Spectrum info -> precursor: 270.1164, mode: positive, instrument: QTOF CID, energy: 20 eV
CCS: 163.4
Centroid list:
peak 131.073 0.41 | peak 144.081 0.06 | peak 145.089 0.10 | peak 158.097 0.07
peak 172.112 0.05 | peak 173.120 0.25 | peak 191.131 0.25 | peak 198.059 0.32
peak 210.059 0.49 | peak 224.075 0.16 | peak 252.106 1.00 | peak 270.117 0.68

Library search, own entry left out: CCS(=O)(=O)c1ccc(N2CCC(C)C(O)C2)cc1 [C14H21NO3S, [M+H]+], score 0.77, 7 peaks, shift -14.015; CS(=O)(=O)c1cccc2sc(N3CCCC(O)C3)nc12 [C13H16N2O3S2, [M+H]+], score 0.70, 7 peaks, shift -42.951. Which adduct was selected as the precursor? [M+H]+. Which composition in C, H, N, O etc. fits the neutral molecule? C13H19NO3S. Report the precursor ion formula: C13H20NO3S+. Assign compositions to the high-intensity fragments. 252.106 C13H18NO2S+; 224.075 C11H14NO2S+; 210.059 C10H12NO2S+; 198.059 C9H12NO2S+; 191.131 C12H17NO+; 173.120 C12H15N+; 158.097 C11H12N+; 145.089 C10H11N+. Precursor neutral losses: H2O (water) to 252.106. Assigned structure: Cc1ccc(NCC2(C)COC2)cc1S(C)(=O)=O.
